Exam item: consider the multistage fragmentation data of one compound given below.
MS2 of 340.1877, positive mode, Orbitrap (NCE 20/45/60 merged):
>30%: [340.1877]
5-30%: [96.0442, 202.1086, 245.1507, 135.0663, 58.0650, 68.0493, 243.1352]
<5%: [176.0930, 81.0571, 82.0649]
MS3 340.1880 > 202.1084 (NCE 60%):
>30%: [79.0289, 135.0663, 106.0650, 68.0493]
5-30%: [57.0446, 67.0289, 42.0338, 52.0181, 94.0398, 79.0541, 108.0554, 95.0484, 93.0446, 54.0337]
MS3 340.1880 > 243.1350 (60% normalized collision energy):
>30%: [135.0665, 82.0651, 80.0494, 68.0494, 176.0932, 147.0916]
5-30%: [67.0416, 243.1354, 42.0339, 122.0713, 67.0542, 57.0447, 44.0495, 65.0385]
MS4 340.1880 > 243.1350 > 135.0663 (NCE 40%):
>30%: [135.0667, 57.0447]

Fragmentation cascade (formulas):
C17H22N7O+ -(C7H10N2O)-> C10H12N5+
C17H22N7O+ -(C5H7NO)-> C12H15N6+ -(C6H8N2)-> C6H7N4+
Which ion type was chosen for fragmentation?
[M+H]+
Which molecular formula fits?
C17H21N7O
Write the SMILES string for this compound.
Cc1cc(CN2CC3CN(c4ccc5nnc(C)n5n4)CC3C2)on1
